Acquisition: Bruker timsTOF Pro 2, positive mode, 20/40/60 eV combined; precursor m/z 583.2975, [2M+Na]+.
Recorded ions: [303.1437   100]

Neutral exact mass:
280.1535
Formula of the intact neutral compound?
C13H20N4O3
Product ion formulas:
303.1437 C13H20N4NaO3+
